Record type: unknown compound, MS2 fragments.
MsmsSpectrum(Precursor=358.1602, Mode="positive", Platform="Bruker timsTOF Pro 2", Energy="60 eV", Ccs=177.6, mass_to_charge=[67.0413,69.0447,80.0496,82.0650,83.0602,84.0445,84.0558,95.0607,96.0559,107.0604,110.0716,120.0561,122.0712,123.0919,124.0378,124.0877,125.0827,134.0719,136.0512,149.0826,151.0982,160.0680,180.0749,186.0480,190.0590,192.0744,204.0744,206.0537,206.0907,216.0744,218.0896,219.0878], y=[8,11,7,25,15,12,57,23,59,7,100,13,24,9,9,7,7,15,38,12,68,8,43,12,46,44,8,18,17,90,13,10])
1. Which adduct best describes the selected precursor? [M+H]+
2. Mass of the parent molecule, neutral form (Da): 357.1525
3. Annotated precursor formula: C14H19F3N7O+
4. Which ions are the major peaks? 216.0744 C9H9F3N3+, 192.0744 C7H9F3N3+, 190.0590 C7H7F3N3+, 180.0749 C6H9F3N3+, 151.0982 C7H11N4+, 110.0716 C5H8N3+, 96.0559 C4H6N3+, 84.0558 C3H6N3+
5. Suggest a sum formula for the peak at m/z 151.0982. C7H11N4+
6. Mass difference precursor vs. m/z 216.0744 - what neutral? C5H10N4O
7. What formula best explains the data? C14H18F3N7O
8. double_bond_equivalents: 8
9. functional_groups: amide; tertiary amine; pyrazole; trifluoromethyl
10. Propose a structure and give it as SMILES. Cc1cc(NC(=O)C2Cn3c(C)nnc3CN2C)nn1CC(F)(F)F
